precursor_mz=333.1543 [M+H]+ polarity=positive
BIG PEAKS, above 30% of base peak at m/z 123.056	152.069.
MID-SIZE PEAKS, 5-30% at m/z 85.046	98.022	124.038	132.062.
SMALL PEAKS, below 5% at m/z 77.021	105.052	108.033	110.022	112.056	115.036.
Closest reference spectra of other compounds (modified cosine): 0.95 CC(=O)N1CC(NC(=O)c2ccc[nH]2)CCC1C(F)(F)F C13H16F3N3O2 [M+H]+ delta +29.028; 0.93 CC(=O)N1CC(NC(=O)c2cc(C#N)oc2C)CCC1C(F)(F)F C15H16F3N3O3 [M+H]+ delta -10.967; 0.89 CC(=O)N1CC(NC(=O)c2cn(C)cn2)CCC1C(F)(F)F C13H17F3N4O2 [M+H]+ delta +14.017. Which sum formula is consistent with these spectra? C14H19F3N4O2. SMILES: CCc1cc(C(=O)NC2CCC(C(F)(F)F)N(C(C)=O)C2)[nH]n1. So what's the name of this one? N-[1-acetyl-6-(trifluoromethyl)piperidin-3-yl]-3-ethyl-1H-pyrazole-5-carboxamide. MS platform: Bruker timsTOF Pro 2. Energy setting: 60 eV. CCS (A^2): 172.0.
